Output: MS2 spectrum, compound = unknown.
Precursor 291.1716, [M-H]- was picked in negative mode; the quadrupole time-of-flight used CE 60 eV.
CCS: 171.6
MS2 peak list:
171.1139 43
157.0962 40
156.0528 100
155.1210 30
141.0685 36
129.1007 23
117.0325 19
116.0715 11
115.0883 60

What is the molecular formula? C16H24N2O3. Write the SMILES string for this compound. CC(O)CNC(=O)C(NC(=O)Cc1ccccc1)C(C)C. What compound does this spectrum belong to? N-[(2R)-2-hydroxypropyl]-3-methyl-2-(2-phenylacetamido)butanamide.
